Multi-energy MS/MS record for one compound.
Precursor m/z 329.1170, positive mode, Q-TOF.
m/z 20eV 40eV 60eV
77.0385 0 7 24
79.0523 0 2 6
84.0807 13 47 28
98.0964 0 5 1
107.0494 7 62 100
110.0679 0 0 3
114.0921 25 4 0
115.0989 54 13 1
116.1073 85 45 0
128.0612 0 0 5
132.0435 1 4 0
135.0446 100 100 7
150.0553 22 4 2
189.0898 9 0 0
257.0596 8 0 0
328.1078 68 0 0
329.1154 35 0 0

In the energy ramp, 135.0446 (C8H7O2+) starts as the base peak and 107.0494 (C7H7O+) ends as it.
Q: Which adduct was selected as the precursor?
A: [M+H]+
Q: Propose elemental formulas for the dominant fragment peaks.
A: 328.1078 C14H20N2O5S+, 150.0553 C8H8NO2+, 135.0446 C8H7O2+, 116.1073 C6H14NO+, 115.0989 C6H13NO+, 114.0921 C6H12NO+, 107.0494 C7H7O+, 84.0807 C5H10N+
Q: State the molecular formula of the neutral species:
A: C14H20N2O5S
Q: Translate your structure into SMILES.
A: c1cc(CNS(=O)(=O)N2CCOC(C)(C)C2)ccc1C(=O)O
